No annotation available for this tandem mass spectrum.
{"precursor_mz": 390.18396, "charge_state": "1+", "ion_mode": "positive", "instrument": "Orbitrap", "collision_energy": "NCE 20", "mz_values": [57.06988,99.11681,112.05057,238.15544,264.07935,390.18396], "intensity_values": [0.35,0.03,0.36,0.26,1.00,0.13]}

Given [M+H]+, one obtains M = 390.18396 - 1.0073 = 389.1767 Da.
Of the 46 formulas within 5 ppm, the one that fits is C17H25F2N3O5 (+1.2 ppm, RDBE 6).
Main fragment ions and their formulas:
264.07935 C9H12F2N3O4+, loss of C8H14O
238.15544 C12H20N3O2+, loss of C5H6F2O3
112.05057 C4H6N3O+, loss of C13H20F2O4
99.11681 C7H15+, loss of C10H11F2N3O5
57.06988 C4H9+, loss of C13H17F2N3O5; butyl cation
Verdict: CCCC(CCC)C(=O)Nc1ccn(C2OC(CO)C(O)C2(F)F)c(=O)n1 (formula C17H25F2N3O5).
